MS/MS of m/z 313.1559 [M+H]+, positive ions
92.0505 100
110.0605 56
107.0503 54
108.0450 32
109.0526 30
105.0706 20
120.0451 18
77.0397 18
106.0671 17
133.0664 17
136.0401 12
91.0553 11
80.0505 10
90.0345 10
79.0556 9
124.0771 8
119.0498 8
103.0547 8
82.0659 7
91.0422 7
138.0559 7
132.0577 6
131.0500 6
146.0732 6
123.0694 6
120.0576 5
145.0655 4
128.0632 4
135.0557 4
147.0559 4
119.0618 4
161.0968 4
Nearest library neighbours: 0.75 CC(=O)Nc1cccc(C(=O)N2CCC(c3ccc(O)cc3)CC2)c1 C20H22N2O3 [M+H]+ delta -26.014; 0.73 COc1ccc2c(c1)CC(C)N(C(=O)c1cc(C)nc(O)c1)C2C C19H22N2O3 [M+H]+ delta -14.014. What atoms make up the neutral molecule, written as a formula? C18H20N2O3. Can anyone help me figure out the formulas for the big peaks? 120.0451 C7H6NO+; 110.0605 C6H8NO+; 109.0526 C6H7NO+; 108.0450 C6H6NO+; 107.0503 C7H7O+; 105.0706 C8H9+; 92.0505 C6H6N+; 77.0397 C6H5+. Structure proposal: Cc1cc(C(=O)N2CCC(c3ccc(O)cc3)CC2)cc(O)n1. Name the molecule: 4-[4-(4-hydroxyphenyl)piperidine-1-carbonyl]-6-methylpyridin-2-ol. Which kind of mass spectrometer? Bruker timsTOF Pro 2. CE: 60 eV.
